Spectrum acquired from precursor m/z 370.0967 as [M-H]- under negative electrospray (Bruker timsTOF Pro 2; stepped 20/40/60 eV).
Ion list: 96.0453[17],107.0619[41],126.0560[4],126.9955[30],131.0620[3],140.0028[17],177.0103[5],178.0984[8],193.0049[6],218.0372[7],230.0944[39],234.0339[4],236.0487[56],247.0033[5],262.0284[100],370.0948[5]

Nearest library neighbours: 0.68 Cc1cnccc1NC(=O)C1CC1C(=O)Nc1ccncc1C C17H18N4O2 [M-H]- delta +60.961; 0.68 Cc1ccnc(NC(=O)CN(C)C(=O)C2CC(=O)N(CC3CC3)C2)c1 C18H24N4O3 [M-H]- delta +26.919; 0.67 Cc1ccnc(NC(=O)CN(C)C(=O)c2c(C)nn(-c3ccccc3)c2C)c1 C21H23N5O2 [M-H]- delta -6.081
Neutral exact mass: 371.1037
Candidate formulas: C19H18ClN3O3 (+0.8 ppm), C8H21Cl2F2N7O3 (-3.0 ppm), C13H20ClF2N3O5 (-5.3 ppm), C12H23ClFN5OS2 (+6.2 ppm); 113 CHNOPSFCl formulas within 10 ppm
Formula: C19H18ClN3O3
Which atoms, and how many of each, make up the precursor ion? C19H17ClN3O3-
Please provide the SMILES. Cc1ccnc(NC(=O)CN(C)C(=O)C2=Cc3cc(Cl)ccc3OC2)c1
